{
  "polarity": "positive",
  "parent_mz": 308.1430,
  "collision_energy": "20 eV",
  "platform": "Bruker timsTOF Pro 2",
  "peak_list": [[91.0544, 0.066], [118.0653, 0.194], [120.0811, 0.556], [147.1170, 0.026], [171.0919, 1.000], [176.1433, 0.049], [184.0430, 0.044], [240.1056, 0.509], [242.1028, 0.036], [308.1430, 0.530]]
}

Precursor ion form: [M+H]+
Which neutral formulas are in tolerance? C15H21N3O2S (+0.9 ppm), C14H23ClFNO3 (+2.2 ppm), C13H23FNO4P (+2.8 ppm), C17H19F2NO2 (-8.7 ppm), C12H23Cl2N5 (+8.7 ppm); 31 CHNOPSFCl formulas within 10 ppm
Identify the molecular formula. C15H21N3O2S
Main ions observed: 240.1056 C12H18NO2S+, 171.0919 C11H11N2+, 120.0811 C8H10N+, 118.0653 C8H8N+, 91.0544 C7H7+
Hallmark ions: 91.0544 = benzyl/tropylium
Name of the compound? N-({2-[(1H-pyrazol-1-yl)methyl]phenyl}methyl)butane-1-sulfonamide
Canonical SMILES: CCCCS(=O)(=O)NCc1ccccc1Cn1cccn1
